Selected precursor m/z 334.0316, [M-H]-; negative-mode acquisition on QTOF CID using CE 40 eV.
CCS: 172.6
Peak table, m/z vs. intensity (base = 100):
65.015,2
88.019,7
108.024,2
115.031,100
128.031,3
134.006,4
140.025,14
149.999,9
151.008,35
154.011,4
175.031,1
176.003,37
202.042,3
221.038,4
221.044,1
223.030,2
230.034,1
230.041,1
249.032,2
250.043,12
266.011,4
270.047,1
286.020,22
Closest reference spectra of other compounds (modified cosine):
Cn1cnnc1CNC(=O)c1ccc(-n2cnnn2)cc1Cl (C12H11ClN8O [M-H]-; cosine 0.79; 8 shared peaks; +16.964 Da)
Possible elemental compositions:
C14H8ClF2N5O (+1.0 ppm), C11H9ClF3N5O2 (-2.4 ppm), C12H12F2NO6P (+5.5 ppm), C8H19Cl2N5OS2 (-5.8 ppm); 98 CHNOPSFCl formulas within 10 ppm
Which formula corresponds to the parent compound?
C14H8ClF2N5O
Molecular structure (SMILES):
O=C(Nc1ccc(F)cc1F)c1ccc(-n2cnnn2)cc1Cl
